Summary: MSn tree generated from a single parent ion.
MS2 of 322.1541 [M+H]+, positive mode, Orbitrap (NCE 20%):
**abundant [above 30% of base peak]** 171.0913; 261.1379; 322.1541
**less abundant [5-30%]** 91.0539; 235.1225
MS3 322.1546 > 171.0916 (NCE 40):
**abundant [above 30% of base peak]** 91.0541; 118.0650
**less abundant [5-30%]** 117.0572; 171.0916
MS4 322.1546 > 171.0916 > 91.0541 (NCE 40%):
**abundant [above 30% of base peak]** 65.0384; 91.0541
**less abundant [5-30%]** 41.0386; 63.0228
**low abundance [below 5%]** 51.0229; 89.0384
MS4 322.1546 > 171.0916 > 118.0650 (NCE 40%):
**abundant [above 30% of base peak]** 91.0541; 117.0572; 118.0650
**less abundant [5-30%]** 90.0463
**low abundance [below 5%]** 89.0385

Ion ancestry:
C19H20N3O2+ -(C8H9NO2)-> C11H11N2+ -(C4H4N2)-> C7H7+
C19H20N3O2+ -(C8H9NO2)-> C11H11N2+ -(C3H3N)-> C8H8N+
Neutral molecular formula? C19H19N3O2
Translate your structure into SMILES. N(C(=O)OCc1ccccc1)C(C)c1ncc(-c2ccccc2)[nH]1
